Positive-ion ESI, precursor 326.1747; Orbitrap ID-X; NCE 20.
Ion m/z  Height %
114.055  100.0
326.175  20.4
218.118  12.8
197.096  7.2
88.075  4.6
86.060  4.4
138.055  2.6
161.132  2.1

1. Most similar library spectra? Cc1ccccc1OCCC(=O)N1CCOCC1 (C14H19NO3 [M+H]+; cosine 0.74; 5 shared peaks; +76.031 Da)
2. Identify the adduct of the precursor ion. [M+H]+
3. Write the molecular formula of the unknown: C20H23NO3
4. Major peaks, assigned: 218.118 C13H16NO2+, 197.096 C14H13O+, 114.055 C5H8NO2+, 88.075 C4H10NO+, 86.060 C4H8NO+
5. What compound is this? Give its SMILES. c1cccc(C(CC(=O)N2CCOCC2)c2ccc(C)cc2O)c1
